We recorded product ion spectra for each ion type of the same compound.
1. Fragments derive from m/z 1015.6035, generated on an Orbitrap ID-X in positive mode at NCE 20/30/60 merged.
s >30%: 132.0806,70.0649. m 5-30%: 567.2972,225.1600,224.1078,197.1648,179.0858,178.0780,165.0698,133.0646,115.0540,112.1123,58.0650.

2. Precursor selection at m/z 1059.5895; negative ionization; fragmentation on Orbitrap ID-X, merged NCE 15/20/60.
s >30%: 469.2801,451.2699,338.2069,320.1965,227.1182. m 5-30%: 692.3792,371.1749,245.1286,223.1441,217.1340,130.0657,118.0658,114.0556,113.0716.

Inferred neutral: 1014.5962 from 1015.6035 as [M+H]+; 1014.5913 from 1059.5895 as [M+HCOO]-
formula	C58H78N8O8
fragments	from the [M+H]+ precursor, 567.2972 C34H39N4O4+; 225.1600 C12H21N2O2+; 197.1648 C11H21N2O+; 70.0649 C4H8N+; 58.0650 C3H8N+
smiles	C1CCCCC1C(NC(=O)C(C)NC)C(=O)N1CCCC1C(=O)NC1c2ccccc2CC1OCC#CC#CCOC1Cc2ccccc2C1NC(=O)C1CCCN1C(=O)C(NC(=O)C(C)NC)C1CCCCC1
